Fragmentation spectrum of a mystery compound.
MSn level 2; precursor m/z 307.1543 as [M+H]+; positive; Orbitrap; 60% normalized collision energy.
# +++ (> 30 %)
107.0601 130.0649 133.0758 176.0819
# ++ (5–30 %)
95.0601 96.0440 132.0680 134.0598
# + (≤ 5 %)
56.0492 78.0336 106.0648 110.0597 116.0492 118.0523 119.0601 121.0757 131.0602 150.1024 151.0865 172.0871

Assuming [M+H]+, what neutral mass results? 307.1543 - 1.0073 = 306.1470 Da.
13 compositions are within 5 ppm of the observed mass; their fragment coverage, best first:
C18H18N4O -3.4 ppm, 100%
C8H16F2N10O -2.1 ppm, 88%
C11H15FN10 +1.6 ppm, 80%
C13H18F4N4 +0.9 ppm, 62%
C11H23N4O4P +4.3 ppm, 51%
The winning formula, C18H18N4O, shows a -3.4 ppm deviation and RDBE 12.
Interpretation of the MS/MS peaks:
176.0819 C9H10N3O+, loss of C9H9N
133.0758 C8H9N2+, loss of C10H10N2O
130.0649 C9H8N+, loss of C9H11N3O; indolylmethyl (quinolinium)
107.0601 C6H7N2+, loss of C12H12N2O
96.0440 C5H6NO+, loss of C13H13N3
The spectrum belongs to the C18H18N4O compound O=C(Cc1c[nH]c2ccccc12)NC1CN(c2ccccn2)C1.
